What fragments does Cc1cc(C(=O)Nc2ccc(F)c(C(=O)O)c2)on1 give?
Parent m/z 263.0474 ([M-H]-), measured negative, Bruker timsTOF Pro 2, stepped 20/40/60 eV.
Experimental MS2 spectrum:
[(136.0204,100); (219.0563,74); (204.0349,64); (164.0148,13); (89.0253,13); (116.0144,10); (88.0199,5); (199.0462,5); (82.0305,4); (180.0105,4); (263.0428,4); (95.0301,3)]
CCS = 163.3
